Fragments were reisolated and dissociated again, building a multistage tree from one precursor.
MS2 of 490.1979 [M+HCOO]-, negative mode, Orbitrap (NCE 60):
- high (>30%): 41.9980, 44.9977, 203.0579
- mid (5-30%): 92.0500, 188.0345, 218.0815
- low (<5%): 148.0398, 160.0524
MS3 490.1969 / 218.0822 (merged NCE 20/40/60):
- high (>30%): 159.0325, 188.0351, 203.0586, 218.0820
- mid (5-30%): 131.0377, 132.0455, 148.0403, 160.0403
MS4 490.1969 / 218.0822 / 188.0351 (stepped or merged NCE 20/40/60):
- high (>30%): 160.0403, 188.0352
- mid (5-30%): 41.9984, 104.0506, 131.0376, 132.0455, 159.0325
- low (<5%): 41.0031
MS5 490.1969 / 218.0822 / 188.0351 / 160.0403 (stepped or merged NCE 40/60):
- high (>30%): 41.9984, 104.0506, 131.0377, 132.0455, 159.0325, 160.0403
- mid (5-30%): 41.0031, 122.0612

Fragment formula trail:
C27H28N3O6-, minus C15H16N2O3 gives C12H12NO3-, minus C2H6 gives C10H6NO3-, minus CO gives C9H6NO2-
State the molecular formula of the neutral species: C26H27N3O4. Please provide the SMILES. c1ccccc1C(NC(=O)NC1CC(=O)N(c2ccc(OC)c(OC)c2)C1)c1ccccc1.
